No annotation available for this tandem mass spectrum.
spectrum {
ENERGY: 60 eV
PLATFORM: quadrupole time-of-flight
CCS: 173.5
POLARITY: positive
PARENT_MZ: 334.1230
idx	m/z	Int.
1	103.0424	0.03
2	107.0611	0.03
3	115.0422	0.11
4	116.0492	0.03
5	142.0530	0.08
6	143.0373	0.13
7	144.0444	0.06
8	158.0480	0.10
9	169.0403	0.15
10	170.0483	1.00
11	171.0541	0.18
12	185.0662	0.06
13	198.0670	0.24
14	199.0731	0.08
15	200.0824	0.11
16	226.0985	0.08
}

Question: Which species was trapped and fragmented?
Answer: [M+H]+
Question: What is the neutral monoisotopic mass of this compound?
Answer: 333.1147
Question: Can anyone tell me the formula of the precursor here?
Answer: C16H20N3O3S+
Question: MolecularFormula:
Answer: C16H19N3O3S
Question: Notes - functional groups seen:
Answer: aniline nitrogen; benzene ring; furan; pyrimidine
Question: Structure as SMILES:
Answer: O=S(=O)(CC)CC(C)N(C)c1ncnc2c1oc1ccccc12
